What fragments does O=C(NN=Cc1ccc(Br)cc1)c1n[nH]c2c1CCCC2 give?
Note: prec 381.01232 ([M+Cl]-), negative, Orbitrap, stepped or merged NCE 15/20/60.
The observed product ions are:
mz,intensity
345.03534,100
41.99793,28
164.08197,14
121.07626,11
78.91815,8
381.01120,3
91.02938,2
